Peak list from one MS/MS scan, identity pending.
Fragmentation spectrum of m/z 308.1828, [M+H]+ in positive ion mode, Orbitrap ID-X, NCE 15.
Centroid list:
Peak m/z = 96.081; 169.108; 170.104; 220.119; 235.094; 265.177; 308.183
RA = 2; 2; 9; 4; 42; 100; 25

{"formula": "C13H21N7O2", "smiles": "CCN(CC)C(=O)CN(C#N)c1nc(OC)nc(N(C)C)n1", "name": "2-{cyano[4-(dimethylamino)-6-methoxy-1,3,5-triazin-2-yl]amino}-N,N-diethylacetamide"}
